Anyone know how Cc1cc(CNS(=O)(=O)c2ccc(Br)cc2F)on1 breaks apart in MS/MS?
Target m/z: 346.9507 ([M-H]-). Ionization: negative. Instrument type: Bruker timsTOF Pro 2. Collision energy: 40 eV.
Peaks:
Major (> 30 %) at m/z 78.9188 [Br-] 172.9404 [C6H3BrF-] 231.9067 [C6H3BrNO2S-] 251.9140 [C6H4BrFNO2S-].
Moderate (5–30 %) at m/z 77.9655 [NO2S-] 154.9511 185.9342 218.9122 [C6H4BrO2S-] 236.9028 [C6H3BrFO2S-].
CCS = 165.2
